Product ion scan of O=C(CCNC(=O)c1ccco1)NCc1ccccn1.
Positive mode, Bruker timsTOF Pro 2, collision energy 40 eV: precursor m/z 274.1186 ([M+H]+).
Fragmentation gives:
92.050=0.41
95.013=1.00
109.077=0.22
112.040=0.13
124.040=0.15
145.077=0.09
